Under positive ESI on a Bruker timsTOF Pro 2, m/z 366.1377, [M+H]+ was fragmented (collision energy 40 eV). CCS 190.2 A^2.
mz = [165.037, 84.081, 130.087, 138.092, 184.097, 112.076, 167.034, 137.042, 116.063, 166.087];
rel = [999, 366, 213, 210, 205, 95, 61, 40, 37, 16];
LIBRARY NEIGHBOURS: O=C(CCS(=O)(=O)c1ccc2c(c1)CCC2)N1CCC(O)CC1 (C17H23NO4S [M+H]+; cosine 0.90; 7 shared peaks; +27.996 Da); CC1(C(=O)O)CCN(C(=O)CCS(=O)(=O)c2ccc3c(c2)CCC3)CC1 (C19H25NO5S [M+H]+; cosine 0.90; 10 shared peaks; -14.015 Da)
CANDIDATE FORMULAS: C13H22Cl2FN7 (+1.8 ppm), C14H19F4N5S (+1.9 ppm), C18H23NO5S (+2.0 ppm), C9H22F3N7OS2 (+6.8 ppm); 88 CHNOPSFCl formulas within 10 ppm
FORMULA: C18H23NO5S
PRECURSOR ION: C18H24NO5S+
SMILES: C1(C)(C(=O)O)CCN(C(=O)CCS(=O)(=O)c2ccc3c(c2)CCC3)C1
